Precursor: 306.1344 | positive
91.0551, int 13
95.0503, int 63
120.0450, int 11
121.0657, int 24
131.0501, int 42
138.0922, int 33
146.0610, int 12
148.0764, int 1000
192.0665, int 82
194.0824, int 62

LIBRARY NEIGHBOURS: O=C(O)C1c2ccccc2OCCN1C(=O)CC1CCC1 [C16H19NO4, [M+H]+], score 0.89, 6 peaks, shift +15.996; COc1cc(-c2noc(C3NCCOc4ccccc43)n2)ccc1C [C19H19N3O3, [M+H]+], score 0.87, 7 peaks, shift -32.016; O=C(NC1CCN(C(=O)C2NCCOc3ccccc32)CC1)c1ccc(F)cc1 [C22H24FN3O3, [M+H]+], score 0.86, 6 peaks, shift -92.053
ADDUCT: [M+H]+
FORMULA: C16H19NO5
FRAGMENTS: 192.0665 C10H10NO3+; 148.0764 C9H10NO+; 95.0503 C6H7O+
SMILES: O=C(O)C1c2ccccc2OCCN1C(=O)CC1(O)CCC1
NAME: 4-[2-(1-hydroxycyclobutyl)acetyl]-2,3,4,5-tetrahydro-1,4-benzoxazepine-5-carboxylic acid
INSTRUMENT: Bruker timsTOF Pro 2
COLLISION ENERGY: 40 eV
CCS: 167.7
